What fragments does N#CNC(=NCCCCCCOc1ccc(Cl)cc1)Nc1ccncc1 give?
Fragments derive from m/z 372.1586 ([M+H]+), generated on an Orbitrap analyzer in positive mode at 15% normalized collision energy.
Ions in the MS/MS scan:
95.060,21% "C5H7N2+"
120.056,85% "C6H6N3+"
145.051,7% "C7H5N4+"
228.115,11%
253.111,2% "C13H18ClN2O+"
372.159,100% "C19H23ClN5O+"
